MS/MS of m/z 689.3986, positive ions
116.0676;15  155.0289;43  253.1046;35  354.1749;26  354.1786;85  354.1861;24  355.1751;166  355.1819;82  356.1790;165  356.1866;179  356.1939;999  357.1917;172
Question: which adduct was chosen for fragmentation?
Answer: [2M+Na]+
Question: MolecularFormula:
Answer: C18H27N3O3
Question: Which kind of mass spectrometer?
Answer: Bruker timsTOF Pro 2
Question: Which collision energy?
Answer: 60 eV
Question: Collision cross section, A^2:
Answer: 274.1
